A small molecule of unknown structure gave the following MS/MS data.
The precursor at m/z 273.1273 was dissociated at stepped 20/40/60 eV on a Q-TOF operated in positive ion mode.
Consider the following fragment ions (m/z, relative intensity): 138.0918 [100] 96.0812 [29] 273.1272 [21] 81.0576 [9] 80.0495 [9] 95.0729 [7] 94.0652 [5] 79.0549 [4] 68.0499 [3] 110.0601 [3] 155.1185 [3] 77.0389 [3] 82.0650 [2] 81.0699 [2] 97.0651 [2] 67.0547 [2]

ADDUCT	[M+H-CH3OH]+
NEUTRAL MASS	304.1457
PRECURSOR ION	C12H21N2O3S+
FRAGMENTS	138.0918 C8H12NO+, 110.0601 C6H8NO+, 96.0812 C6H10N+, 95.0729 C6H9N+, 94.0652 C6H8N+, 81.0576 C5H7N+, 80.0495 C5H6N+, 68.0499 C4H6N+
FORMULA	C13H24N2O4S
RDBE	3
GROUPS	methoxy; sulfonamide
SMILES	CCC(CS(=O)(=O)NC(C)Cc1c(C)noc1C)OC
